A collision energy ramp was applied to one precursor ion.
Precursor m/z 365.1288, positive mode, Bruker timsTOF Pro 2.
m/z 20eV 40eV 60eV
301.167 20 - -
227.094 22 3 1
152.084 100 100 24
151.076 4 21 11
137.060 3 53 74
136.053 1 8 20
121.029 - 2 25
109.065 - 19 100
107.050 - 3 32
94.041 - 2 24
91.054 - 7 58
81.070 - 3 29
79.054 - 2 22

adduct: [M+H]+
fragments: 151.076 C9H11O2+; 137.060 C8H9O2+; 109.065 C7H9O+; 107.050 C7H7O+; 94.041 C4H4N3+; 91.054 C7H7+
formula: C16H20N4O4S
smiles: COc1cc(C)c(S(=O)(=O)Nc2nn(C(C)C)cc2C#N)cc1OC
